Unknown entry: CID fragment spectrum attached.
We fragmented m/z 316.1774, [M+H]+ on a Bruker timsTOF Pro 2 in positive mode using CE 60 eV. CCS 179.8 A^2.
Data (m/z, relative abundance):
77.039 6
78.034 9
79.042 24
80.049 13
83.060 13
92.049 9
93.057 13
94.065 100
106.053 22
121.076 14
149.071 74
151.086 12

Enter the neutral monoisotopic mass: 315.1695
Molecular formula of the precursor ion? C16H22N5O2+
What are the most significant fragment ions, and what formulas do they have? 149.071 C8H9N2O+, 106.053 C6H6N2+, 79.042 C5H5N+
Determine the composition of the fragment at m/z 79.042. C5H5N+
Which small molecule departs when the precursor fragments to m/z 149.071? C8H13N3O
What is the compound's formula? C16H21N5O2
In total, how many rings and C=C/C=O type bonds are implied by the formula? 9
Functional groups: amide; aniline nitrogen; pyridine; pyrazole
Title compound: 6-(dimethylamino)-N-[(2S,3S)-2-(1-methyl-1H-pyrazol-5-yl)oxolan-3-yl]pyridine-3-carboxamide
Report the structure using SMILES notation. CN(C)c1ccc(C(=O)NC2CCOC2c2ccnn2C)cn1
